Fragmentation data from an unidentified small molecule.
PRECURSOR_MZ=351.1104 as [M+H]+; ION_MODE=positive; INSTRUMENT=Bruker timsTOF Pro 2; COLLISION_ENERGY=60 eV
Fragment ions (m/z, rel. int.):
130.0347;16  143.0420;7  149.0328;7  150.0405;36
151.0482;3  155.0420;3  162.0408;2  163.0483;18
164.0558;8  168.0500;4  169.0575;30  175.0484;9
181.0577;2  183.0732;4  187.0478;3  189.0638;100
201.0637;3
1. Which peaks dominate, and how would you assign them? 189.0638 C8H8F3N2+, 187.0478 C8H6F3N2+, 183.0732 C9H9F2N2+, 175.0484 C7H6F3N2+, 169.0575 C8H7F2N2+, 163.0483 C6H6F3N2+, 149.0328 C5H4F3N2+, 143.0420 C6H5F2N2+
2. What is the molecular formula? C13H17F3N4O2S
3. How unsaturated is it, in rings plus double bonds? 6
4. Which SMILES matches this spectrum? N#CCCCS(=O)(=O)NCC1CCc2nc(C(F)(F)F)cn2C1
